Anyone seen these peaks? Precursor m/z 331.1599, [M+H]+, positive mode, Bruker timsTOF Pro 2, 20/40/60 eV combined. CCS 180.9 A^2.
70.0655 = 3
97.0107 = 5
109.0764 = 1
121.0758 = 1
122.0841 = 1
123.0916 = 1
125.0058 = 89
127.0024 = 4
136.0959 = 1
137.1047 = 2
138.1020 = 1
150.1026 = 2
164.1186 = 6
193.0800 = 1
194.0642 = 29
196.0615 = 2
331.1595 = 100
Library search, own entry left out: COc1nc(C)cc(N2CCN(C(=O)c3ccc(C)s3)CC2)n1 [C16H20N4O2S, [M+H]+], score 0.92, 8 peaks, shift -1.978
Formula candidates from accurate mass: C12H26O10 (+0.1 ppm), C14H20F6N2 (-1.3 ppm), C17H22N4OS (+3.6 ppm), C9H18F4N8O (-4.1 ppm); 43 CHNOPSFCl formulas within 10 ppm
What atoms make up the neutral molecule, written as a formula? C17H22N4OS
Which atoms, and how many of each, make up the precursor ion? C17H23N4OS+
Write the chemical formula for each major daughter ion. 97.0107 C5H5S+
Give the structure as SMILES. n1c(N2CCN(C(=O)c3ccc(C)s3)CC2)cc(C)nc1CC
